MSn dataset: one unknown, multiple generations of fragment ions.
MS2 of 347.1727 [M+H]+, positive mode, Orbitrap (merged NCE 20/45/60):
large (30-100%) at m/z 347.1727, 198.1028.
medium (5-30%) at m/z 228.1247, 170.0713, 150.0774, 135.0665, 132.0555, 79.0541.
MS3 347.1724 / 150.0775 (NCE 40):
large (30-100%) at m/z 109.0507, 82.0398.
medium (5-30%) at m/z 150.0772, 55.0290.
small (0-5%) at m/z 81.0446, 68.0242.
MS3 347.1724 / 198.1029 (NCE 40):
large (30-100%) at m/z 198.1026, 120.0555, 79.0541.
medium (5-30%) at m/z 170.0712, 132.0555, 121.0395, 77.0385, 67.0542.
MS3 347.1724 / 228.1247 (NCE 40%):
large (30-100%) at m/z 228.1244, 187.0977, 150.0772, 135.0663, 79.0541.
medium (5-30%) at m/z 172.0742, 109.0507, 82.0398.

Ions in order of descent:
C18H19N8+, minus C12H11N3 gives C6H8N5+
C18H19N8+, minus C6H7N5 gives C12H12N3+
C18H19N8+, minus C6H5N3 gives C12H14N5+
1. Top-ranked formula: C18H18N8
2. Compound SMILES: Cc1nnc2c(N3CCC4CN(c5ccc(C#N)cn5)CC43)nccn12
